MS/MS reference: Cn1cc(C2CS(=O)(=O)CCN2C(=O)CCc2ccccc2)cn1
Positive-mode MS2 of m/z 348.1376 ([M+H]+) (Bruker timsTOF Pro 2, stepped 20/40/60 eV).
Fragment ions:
[348.138,1.000]
[105.070,0.529]
[91.055,0.351]
[216.081,0.287]
[109.077,0.281]
[134.028,0.070]
[83.061,0.059]
[79.054,0.059]
[103.055,0.053]
[107.061,0.043]
[77.039,0.042]
[108.068,0.038]
